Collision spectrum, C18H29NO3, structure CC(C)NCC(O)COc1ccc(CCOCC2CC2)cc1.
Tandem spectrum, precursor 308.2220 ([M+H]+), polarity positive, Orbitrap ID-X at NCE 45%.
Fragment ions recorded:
72.080 100
55.054 90
74.060 86
56.049 85
116.107 72
98.096 65
121.065 44
133.064 22
159.080 20
161.096 16
58.065 15
177.091 14
91.054 10
105.070 10
308.222 9
84.080 9
